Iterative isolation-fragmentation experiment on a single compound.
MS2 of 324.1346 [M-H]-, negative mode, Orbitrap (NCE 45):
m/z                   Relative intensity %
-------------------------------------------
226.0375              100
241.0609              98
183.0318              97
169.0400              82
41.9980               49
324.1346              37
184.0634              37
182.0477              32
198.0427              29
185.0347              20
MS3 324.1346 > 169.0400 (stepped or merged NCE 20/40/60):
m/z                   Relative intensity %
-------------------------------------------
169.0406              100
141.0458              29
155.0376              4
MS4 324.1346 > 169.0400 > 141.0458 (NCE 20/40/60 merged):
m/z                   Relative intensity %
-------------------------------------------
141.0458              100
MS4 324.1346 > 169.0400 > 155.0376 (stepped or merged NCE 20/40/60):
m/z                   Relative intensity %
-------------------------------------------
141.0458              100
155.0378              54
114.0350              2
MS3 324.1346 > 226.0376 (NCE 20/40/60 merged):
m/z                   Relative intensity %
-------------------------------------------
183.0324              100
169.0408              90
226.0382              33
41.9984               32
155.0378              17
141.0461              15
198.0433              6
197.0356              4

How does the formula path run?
C18H18N3O3- -(C8H13NO2)-> C10H5N2O- -(CO)-> C9H5N2-
C18H18N3O3- -(C8H13NO2)-> C10H5N2O- -(N)-> C10H5NO-
Q: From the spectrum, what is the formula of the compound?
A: C18H19N3O3
Q: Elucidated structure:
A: COc1ccc2nccc(C(=O)Nc3cc(C(C)(C)C)no3)c2c1
